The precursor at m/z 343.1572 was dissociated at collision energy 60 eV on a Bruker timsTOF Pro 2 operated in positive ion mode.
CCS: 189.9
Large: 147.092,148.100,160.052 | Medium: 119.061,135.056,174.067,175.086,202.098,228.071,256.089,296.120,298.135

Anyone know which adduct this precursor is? [M+H]+. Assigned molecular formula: C18H19FN4O2. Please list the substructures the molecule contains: amide; aniline nitrogen; benzene ring; pyridine; pyrrolidine; aryl fluoride. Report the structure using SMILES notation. NC(=O)C(NC(=O)c1ccc(N2CCCC2)nc1)c1ccc(F)cc1.
